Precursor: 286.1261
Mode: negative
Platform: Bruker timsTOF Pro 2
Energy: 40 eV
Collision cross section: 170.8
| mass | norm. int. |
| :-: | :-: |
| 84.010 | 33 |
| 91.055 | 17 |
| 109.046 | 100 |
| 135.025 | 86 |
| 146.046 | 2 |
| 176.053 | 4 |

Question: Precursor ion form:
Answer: [M-H]-
Question: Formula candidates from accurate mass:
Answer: C10H18FN7S (+1.9 ppm), C17H18FNO2 (+4.2 ppm), C20H17NO (+8.2 ppm), C8H22ClN5O4 (-9.2 ppm), C10H15F2N7O (+9.6 ppm); 23 CHNOPSFCl formulas within 10 ppm
Question: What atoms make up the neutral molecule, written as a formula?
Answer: C17H18FNO2
Question: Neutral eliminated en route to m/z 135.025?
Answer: C9H13NO
Question: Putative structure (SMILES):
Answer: c1cccc(CC(O)CNC(=O)Cc2ccc(F)cc2)c1
